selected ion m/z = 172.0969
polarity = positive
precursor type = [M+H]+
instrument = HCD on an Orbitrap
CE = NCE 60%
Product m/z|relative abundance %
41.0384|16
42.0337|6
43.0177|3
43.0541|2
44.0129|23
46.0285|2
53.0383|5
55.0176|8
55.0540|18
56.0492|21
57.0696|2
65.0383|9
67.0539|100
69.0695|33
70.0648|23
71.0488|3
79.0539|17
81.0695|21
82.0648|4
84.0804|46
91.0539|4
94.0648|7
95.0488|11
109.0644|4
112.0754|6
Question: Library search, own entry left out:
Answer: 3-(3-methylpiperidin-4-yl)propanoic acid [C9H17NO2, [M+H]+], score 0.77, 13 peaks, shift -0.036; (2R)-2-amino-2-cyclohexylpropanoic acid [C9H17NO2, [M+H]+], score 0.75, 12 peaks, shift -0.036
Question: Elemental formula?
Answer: C8H13NO3
Question: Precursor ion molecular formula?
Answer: C8H14NO3+
Question: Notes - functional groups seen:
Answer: carboxylic acid, lactam
Question: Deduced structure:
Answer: O=C(O)CC1CCCCC(=O)N1
Question: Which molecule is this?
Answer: 2-(7-oxoazepan-2-yl)acetic acid
